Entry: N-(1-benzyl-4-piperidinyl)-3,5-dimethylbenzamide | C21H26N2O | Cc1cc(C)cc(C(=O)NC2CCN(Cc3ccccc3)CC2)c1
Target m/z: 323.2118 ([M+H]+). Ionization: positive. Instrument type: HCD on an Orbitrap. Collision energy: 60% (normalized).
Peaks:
82.0647 38 (C5H8N+), 91.0538 999 (C7H7+), 105.0694 104 (C8H9+),
123.0800 85, 133.0644 441 (C9H9O+), 174.1275 50 (C12H16N+)
